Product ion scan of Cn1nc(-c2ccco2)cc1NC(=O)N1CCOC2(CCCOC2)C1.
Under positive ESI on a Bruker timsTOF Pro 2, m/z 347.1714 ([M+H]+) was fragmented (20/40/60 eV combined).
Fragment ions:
92.051 43 C6H6N+
119.061 102 C7H7N2+
121.041 59 C6H5N2O+
135.057 46 C7H7N2O+
158.118 61 C8H16NO2+
162.067 283 C8H8N3O+
190.062 999 C9H8N3O2+
347.172 656 C17H23N4O4+
CCS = 181.3
